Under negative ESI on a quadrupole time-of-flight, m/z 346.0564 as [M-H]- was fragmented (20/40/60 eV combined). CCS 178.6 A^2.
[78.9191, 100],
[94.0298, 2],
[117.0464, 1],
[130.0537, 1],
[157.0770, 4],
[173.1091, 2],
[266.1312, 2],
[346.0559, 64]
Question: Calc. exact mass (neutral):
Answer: 347.0633
Question: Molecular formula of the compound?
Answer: C16H18BrN3O
Question: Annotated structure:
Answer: CC(C)C(NCc1ccc(Br)o1)c1nc2ccccc2[nH]1
Question: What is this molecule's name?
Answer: [1-(1H-1,3-benzodiazol-2-yl)-2-methylpropyl][(5-bromofuran-2-yl)methyl]amine
